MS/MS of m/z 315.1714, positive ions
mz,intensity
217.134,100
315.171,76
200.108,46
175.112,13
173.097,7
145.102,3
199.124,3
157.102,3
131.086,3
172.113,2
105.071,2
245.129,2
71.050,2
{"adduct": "[M+H]+", "candidate_formulas": "C17H27ClO3 (-2.4 ppm), C18H22N2O3 (+3.4 ppm), C13H28F2N2S2 (-6.6 ppm), C15H26N2O3S (-7.3 ppm), C11H27FN4OS2 (+9.8 ppm); 36 CHNOPSFCl formulas within 10 ppm", "formula": "C18H22N2O3", "fragments": "217.134 C13H17N2O+; 199.124 C13H15N2+; 175.112 C12H15O+; 173.097 C12H13O+; 145.102 C11H13+", "smiles": "Cc1ccc(C2(c3noc(C4CCCO4)n3)CCOCC2)cc1", "instrument": "Bruker timsTOF Pro 2", "collision_energy": "20 eV", "ccs": "171.4"}
